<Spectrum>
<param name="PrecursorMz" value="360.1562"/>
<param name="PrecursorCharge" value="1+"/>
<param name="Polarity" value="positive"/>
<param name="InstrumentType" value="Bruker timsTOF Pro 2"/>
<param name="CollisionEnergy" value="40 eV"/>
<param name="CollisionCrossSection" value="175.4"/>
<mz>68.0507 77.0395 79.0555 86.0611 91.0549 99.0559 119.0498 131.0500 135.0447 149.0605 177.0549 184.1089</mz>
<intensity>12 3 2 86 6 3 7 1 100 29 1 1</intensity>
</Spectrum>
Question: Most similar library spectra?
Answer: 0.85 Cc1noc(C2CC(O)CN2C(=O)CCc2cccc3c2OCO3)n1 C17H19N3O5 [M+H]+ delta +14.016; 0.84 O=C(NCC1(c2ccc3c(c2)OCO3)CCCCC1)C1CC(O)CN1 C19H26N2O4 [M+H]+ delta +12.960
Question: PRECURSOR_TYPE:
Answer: [M+H]+
Question: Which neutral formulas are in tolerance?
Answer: C18H21N3O5 (+2.2 ppm), C10H26ClN7O3S (-4.8 ppm), C13H27F2N3O2S2 (-6.5 ppm), C15H31ClFNOS2 (-8.5 ppm), C15H22F5NO3 (-8.5 ppm); 67 CHNOPSFCl formulas within 10 ppm
Question: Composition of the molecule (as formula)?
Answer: C18H21N3O5
Question: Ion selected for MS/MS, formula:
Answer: C18H22N3O5+
Question: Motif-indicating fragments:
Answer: 91.0549 = benzyl/tropylium; 77.0395 = phenyl
Question: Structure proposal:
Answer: CCc1noc(C2CC(O)CN2C(=O)CCc2cccc3c2OCO3)n1
